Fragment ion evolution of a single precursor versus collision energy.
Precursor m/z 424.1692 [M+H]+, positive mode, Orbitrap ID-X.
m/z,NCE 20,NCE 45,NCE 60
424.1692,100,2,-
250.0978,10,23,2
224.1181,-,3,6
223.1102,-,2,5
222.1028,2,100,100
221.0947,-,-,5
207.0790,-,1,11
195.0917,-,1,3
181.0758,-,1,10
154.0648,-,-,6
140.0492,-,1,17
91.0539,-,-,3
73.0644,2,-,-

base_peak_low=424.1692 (C21H20F2N7O+); base_peak_high=222.1028 (C14H12N3+)
1. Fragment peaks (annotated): 250.0978 C15H12N3O+; 222.1028 C14H12N3+
2. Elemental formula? C21H19F2N7O
3. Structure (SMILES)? Cc1nn(C)c2nc(-c3ccccc3)cc(C(=O)N3CCn4c(nnc4C(F)F)C3)c12
